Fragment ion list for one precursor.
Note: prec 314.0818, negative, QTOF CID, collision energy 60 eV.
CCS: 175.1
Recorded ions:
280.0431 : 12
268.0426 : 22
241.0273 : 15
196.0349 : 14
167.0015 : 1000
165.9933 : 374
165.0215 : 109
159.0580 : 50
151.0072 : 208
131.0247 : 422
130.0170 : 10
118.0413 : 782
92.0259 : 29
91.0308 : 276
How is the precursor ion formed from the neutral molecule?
[M-H]-
Monoisotopic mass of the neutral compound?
315.0887
Ion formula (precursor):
C15H13ClN5O-
Major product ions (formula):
167.0015 C7H4ClN2O-, 151.0072 C7H4ClN2-, 131.0247 C7H3N2O-, 118.0413 C6H4N3-
Assign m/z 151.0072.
C7H4ClN2-
Loss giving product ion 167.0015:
C8H9N3
Molecular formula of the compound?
C15H14ClN5O
What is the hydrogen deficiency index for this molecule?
11
Which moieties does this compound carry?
amide; aniline nitrogen; benzene ring; pyridine; aryl chloride
Structure, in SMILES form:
CCNc1ccc(Cl)cc1NC(=O)c1ccc2nncn2c1
